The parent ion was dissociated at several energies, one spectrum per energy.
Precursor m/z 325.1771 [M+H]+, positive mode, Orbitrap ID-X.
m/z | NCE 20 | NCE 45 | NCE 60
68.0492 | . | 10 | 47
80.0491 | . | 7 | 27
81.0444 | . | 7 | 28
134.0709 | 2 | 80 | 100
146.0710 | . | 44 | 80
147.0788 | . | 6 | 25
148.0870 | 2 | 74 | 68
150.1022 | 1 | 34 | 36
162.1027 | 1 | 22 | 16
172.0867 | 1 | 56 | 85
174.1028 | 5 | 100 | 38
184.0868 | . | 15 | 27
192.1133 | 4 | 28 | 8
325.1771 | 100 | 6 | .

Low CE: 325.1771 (C17H21N6O+) most intense. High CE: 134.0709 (C7H8N3+) most intense.
{"fragments": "192.1133 C10H14N3O+, 184.0868 C11H10N3+, 174.1028 C10H12N3+, 172.0867 C10H10N3+, 162.1027 C9H12N3+, 150.1022 C8H12N3+, 148.0870 C8H10N3+, 147.0788 C8H9N3+", "formula": "C17H20N6O", "smiles": "Cc1cc(NCC2CCC(c3nc(C4CC4)n[nH]3)O2)c(C#N)cn1", "name": "4-({[(2R,5S)-5-(3-cyclopropyl-1H-1,2,4-triazol-5-yl)oxolan-2-yl]methyl}amino)-6-methylpyridine-3-carbonitrile"}
